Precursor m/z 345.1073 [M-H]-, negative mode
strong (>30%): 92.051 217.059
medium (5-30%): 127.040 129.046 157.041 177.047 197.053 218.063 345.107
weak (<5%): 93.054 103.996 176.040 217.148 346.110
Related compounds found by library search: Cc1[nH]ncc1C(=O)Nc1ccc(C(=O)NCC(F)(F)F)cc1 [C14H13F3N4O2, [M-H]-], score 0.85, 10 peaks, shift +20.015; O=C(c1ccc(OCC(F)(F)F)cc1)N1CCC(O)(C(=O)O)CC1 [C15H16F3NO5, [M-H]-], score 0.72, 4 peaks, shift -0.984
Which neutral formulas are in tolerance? C17H21ClF2O3 (-0.4 ppm), C15H17F3N2O4 (+1.5 ppm), C15H23ClN2O3S (+8.0 ppm), C11H22O12 (+10.0 ppm); 88 CHNOPSFCl formulas within 10 ppm
Composition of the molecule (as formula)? C15H17F3N2O4
Give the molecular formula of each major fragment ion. 217.059 C9H8F3N2O-; 197.053 C9H7F2N2O-; 177.047 C9H6FN2O-
Which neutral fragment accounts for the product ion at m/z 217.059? C6H8O3
Any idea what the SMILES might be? CC(C)(CC(=O)Nc1ccc(C(=O)NCC(F)(F)F)cc1)C(=O)O
Identify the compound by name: 2,2-dimethyl-3-({4-[(2,2,2-trifluoroethyl)carbamoyl]phenyl}carbamoyl)propanoic acid
Instrument: Bruker timsTOF Pro 2
Collision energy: stepped 20/40/60 eV
CCS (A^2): 183.2
